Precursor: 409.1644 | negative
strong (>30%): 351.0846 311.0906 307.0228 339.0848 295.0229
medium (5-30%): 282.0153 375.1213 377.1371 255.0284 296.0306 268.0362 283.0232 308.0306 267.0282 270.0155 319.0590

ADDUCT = [M-H]-
CANDIDATE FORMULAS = C18H27N4O5P (-0.6 ppm), C14H24F2N6O6 (-2.1 ppm), C10H20F6N10O (-2.2 ppm), C24H26O6 (-3.1 ppm); 67 CHNOPSFCl formulas within 5 ppm
FORMULA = C24H26O6
FRAGMENTS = 377.1371 C23H21O5-, 375.1213 C23H19O5-, 339.0848 C19H15O6-, 311.0906 C18H15O5-, 283.0232 C15H7O6-, 268.0362 C15H8O5-, 267.0282 C15H7O5-, 255.0284 C14H7O5-
CLASS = Benzopyrans / 1-benzopyrans
NP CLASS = Shikimates and Phenylpropanoids > Xanthones
SMILES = COc1c(O)cc2c(=O)c3c(O)cc(O)c(CC=C(C)C)c3oc2c1CC=C(C)C
NAME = Cratoxyarborenone E
MAIN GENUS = Cratoxylum
INSTRUMENT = Orbitrap ID-X
COLLISION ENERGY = NCE 60
